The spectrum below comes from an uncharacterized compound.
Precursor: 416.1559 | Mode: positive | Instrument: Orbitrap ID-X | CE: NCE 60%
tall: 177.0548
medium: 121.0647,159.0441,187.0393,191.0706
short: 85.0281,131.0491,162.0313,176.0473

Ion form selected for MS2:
[M+NH4]+
Neutral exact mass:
398.1213
Deduce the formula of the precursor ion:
C18H26NO10+
Annotate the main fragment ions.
191.0706 C11H11O3+, 187.0393 C11H7O3+, 177.0548 C10H9O3+, 159.0441 C10H7O2+, 121.0647 C8H9O+
Peak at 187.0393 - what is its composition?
C11H7O3+
From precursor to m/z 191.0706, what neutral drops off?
C7H15NO7
What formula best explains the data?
C18H22O10
Unsaturation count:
8
What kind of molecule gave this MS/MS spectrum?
Carbohydrates and carbohydrate conjugates
Functional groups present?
carboxylic acid; alcohol; methoxy; glycoside; benzene ring; furan
Enter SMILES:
c12ccoc1cc(OC)c(CCC(=O)O)c2OC1OC(CO)C(O)C(O)C1O
What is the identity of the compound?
5-Benzofuranpropanoic acid, 4-(beta-D-glucopyranosyloxy)-6-methoxy-
